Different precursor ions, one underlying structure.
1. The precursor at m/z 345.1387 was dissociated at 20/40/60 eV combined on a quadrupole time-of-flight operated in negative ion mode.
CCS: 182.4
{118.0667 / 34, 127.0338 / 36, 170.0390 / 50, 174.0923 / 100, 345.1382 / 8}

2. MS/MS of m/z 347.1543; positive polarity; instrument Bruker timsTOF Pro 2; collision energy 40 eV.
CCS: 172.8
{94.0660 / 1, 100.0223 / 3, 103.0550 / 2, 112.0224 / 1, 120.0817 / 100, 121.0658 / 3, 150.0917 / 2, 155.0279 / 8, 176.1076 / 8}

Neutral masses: 346.1460 from 345.1387 as [M-H]-, 346.1470 from 347.1543 as [M+H]+.
formula: C17H22N4O2S
fragments: from the [M+H]+ precursor, 176.1076 C11H14NO+, 155.0279 C6H7N2OS+, 120.0817 C8H10N+
smiles: CCC(=O)Nc1ccc(C(C)NC(=O)NCc2scnc2C)cc1
